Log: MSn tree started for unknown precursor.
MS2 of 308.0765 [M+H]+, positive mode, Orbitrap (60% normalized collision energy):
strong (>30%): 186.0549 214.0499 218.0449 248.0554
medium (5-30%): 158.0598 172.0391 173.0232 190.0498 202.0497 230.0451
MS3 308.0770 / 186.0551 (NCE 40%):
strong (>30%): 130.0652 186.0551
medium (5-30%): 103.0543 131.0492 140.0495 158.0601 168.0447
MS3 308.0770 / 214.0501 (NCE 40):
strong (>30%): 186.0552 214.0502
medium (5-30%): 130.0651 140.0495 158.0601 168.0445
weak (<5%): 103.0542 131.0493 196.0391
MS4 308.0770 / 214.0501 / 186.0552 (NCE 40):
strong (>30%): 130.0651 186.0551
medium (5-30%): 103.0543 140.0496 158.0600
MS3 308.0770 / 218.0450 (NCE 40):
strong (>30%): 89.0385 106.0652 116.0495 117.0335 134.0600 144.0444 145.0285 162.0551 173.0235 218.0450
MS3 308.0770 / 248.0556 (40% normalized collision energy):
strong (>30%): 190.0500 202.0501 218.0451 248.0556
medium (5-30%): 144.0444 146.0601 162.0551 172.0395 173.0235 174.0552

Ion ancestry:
C14H14NO7+, minus C3H6O5 gives C11H8NO2+
C14H14NO7+, minus C2H6O4 gives C12H8NO3+, minus CO gives C11H8NO2+
C14H14NO7+, minus C3H6O3 gives C11H8NO4+
C14H14NO7+, minus C2H4O2 gives C12H10NO5+
formula: C14H13NO7
class: Quinolines and derivatives / Benzoquinolines
smiles: O=C1NC2C(=CC(O)C(O)C2O)c2cc3c(c(O)c21)OCO3
name: Narciclasine
reported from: Hymenocallis littoralis, Lycoris sanguinea and others
